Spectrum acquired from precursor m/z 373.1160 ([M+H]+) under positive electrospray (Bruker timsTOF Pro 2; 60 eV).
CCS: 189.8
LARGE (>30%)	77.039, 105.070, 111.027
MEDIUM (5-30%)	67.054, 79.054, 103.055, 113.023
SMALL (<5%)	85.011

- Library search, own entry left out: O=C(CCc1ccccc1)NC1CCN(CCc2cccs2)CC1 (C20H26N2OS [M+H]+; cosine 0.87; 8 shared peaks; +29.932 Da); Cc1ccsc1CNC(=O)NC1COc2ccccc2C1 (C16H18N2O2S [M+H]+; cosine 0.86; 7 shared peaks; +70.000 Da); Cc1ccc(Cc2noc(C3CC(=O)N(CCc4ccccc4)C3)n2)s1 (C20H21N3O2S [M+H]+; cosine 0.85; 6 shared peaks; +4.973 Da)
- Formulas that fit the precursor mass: C10H13F5N8O2 (+1.5 ppm), C18H20N4OS2 (+2.3 ppm), C10H21F5N4OS2 (+2.8 ppm), C14H25FO6S2 (+2.9 ppm), C12H14F2N8O4 (-5.1 ppm); 129 CHNOPSFCl formulas within 10 ppm
- Elemental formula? C18H20N4OS2
- Determine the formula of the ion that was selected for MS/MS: C18H21N4OS2+
- Determine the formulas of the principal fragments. 111.027 C6H7S+, 105.070 C8H9+, 103.055 C8H7+, 79.054 C6H7+, 77.039 C6H5+
- Structurally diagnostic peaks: 77.039 = phenyl
- Structure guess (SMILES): c1(CNC(=O)CSc2nncn2CCc2cccs2)ccccc1C
